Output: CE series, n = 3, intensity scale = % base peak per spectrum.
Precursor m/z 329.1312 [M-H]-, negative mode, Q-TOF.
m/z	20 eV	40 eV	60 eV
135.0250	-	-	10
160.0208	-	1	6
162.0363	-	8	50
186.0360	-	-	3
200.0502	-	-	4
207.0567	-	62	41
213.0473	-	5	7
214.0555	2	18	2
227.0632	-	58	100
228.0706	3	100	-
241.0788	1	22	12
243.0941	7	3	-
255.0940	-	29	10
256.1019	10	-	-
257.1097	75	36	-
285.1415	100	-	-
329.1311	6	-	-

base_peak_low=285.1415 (C17H18FN2O-); base_peak_high=227.0632 (C13H8FN2O-)
fragments	285.1415 C17H18FN2O-, 257.1097 C15H14FN2O-, 255.0940 C15H12FN2O-, 241.0788 C14H10FN2O-, 228.0706 C13H9FN2O-, 227.0632 C13H8FN2O-, 214.0555 C12H7FN2O-
formula	C18H19FN2O3
smiles	CC(C)c1nc(C=Cc2ccc(OCC)c(F)c2)ncc1C(=O)O
